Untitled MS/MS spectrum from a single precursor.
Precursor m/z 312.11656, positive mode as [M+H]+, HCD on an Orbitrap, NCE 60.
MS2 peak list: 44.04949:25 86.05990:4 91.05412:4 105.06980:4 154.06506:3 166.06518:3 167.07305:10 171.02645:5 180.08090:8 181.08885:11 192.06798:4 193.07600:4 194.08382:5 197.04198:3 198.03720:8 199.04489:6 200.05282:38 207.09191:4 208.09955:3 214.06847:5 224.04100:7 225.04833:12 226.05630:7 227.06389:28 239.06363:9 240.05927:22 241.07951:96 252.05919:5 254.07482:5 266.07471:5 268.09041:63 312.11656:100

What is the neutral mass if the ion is [M+H]+? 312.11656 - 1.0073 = 311.1093 Da.
Candidate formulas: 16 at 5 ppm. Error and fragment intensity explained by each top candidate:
C11H16F3N3O4 0.0 ppm, 85%
C17H17N3OS +0.2 ppm, 98%
C9H18F5N3OS +0.7 ppm, 73%
C11H20Cl2FN5 +4.2 ppm, 80%
Note: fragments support C17H17N3OS best. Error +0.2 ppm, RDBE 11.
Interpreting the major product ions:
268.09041 C15H14N3S+, loss of C2H4O
266.07471 C15H12N3S+, loss of C2H6O
240.05927 C13H10N3S+, loss of C4H8O
239.06363 C14H11N2S+, loss of C3H7NO
227.06389 C13H11N2S+, loss of C4H7NO
226.05630 C13H10N2S+, loss of C4H8NO
225.04833 C13H9N2S+, loss of morpholine (C4H9NO)
224.04100 C13H8N2S+, loss of C4H10NO
44.04949 C2H6N+, loss of C15H12N2OS
Product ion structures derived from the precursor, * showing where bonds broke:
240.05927 *N(*)c1ncnc2sc(C)c(-c3ccccc3)c12
227.06389 *c1ncnc2sc(C)c(-c3ccccc3)c12
226.05630 *c1ncnc2sc(C)c(-c3ccccc3)c12
225.04833 *c1ncnc2sc(C)c(-c3ccccc3)c12
The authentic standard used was 4-{6-methyl-5-phenylthieno[2,3-d]pyrimidin-4-yl}morpholine, C17H17N3OS, SMILES Cc1sc2ncnc(N3CCOCC3)c2c1-c1ccccc1.
